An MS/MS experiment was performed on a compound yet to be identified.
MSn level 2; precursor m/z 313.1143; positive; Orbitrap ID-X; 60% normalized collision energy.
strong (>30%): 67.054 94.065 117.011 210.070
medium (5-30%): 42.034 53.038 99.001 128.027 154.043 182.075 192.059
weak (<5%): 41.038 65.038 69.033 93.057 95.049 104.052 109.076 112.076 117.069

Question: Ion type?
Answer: [M+H]+
Question: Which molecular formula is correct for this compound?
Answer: C13H20N4OS2
Question: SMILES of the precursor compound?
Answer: Cc1nnc(N2CCCC(C(=O)N3CCSCC3)C2)s1
